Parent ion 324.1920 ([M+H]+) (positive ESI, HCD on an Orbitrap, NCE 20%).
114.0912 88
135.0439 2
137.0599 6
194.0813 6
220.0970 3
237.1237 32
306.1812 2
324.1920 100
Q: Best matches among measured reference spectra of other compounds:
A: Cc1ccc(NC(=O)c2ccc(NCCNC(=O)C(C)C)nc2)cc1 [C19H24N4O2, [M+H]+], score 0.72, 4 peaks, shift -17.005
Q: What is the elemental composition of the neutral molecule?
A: C16H25N3O4
Q: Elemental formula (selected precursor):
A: C16H26N3O4+
Q: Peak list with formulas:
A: 237.1237 C12H17N2O3+, 194.0813 C10H12NO3+, 137.0599 C8H9O2+, 114.0912 C6H12NO+
Q: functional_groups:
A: amide; methoxy; secondary amine; tertiary amine; benzene ring; morpholine
Q: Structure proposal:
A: COc1cccc(CNCCN2CCOCC2)c1OCC(N)=O
